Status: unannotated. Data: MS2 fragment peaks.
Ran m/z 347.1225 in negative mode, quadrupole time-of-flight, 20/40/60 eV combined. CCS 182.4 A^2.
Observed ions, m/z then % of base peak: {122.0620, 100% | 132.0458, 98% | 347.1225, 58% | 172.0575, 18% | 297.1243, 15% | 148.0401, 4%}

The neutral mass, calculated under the [M-H]- assumption, is 347.1225 + 1.0073 = 348.1298 Da.
How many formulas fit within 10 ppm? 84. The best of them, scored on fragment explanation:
C15H19F3N2O4 +0.2 ppm, 100%
C13H16N8O4 +0.9 ppm, 100%
C13H24N4O3S2 +2.3 ppm, 100%
C18H18F2N2O3 +3.5 ppm, 100%
NOTE: C18H18F2N2O3 and C13H16N8O4 tie on coverage -> reporting C18H18F2N2O3 (+3.5 ppm, RDBE 10)
Fragment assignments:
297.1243 C17H17N2O3-, loss of CF2
172.0575 C8H8F2NO-, loss of C10H9NO2
148.0401 C8H6NO2-, loss of C10H11F2NO
132.0458 C8H6NO-, loss of C10H11F2NO2
Fragment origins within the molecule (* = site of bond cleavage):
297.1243 *Oc1cccc(C)c1NC(=O)C(=O)NCCc1ccccc1
172.0575 *Nc1c(C)cccc1OC(F)F
148.0401 *Oc1cccc(C)c1NC(*)=O
132.0458 *C(=O)Nc1c(*)cccc1C
Annotated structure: N-[2-(difluoromethoxy)-6-methylphenyl]-N'-(2-phenylethyl)ethanediamide (C18H18F2N2O3), Cc1cccc(OC(F)F)c1NC(=O)C(=O)NCCc1ccccc1
